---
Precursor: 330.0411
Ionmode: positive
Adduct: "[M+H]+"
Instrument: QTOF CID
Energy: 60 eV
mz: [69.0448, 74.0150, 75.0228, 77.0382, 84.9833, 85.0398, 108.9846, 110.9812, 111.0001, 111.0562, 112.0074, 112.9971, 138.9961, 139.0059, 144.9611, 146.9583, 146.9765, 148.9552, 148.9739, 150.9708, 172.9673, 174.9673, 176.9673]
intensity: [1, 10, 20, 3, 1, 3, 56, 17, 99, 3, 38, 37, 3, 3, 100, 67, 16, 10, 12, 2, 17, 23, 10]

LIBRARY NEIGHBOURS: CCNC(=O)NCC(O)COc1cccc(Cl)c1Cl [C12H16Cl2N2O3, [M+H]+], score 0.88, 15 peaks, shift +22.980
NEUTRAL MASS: 329.0334
CANDIDATE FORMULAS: C13H13Cl2N3O3 (+1.3 ppm), C11H12ClN5O3S (-3.4 ppm), C13H8N5O4P (+7.4 ppm); 93 CHNOPSFCl formulas within 10 ppm
FORMULA: C13H13Cl2N3O3
PRECURSOR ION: C13H14Cl2N3O3+
SMILES: Cc1noc(C(C)NC(=O)COc2cc(Cl)ccc2Cl)n1
NAME: 2-(2,5-dichlorophenoxy)-N-[1-(3-methyl-1,2,4-oxadiazol-5-yl)ethyl]acetamide
